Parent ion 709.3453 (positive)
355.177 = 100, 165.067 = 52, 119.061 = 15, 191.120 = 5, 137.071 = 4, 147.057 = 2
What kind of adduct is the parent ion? [2M+H]+
What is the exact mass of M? 354.1692
Formula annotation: C19H22N4O3
Elemental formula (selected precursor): C38H45N8O6+
Structural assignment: Cc1ccc(N2CCN(C(=O)c3c[nH]nc3C3CCOC3)CC2=O)cc1
Instrument: Bruker timsTOF Pro 2
CE: 20/40/60 eV combined
Collision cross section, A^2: 264.8
